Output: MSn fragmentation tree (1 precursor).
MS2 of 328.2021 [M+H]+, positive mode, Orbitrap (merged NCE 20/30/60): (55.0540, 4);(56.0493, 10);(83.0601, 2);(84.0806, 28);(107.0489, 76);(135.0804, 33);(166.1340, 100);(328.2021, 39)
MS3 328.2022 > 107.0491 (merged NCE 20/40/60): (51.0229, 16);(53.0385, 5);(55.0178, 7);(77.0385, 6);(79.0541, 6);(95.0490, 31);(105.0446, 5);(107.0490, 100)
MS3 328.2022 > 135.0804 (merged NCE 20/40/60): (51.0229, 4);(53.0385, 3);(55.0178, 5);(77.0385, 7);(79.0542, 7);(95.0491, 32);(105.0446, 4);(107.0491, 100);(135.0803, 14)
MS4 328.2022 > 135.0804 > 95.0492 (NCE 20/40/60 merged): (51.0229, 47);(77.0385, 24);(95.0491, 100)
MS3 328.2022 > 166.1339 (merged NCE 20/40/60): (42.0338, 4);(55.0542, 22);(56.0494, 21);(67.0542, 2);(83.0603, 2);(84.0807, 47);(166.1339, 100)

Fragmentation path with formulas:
C19H26N3O2+ -(C12H19N3O)-> C7H7O+
C19H26N3O2+ -(C10H15N3O)-> C9H11O+ -(C3H4)-> C6H7O+
C19H26N3O2+ -(C10H10O2)-> C9H16N3+
1. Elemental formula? C19H25N3O2
2. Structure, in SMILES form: C(C)Oc1ccc(CC(=O)N2CCC(c3ccnn3C)CC2)cc1
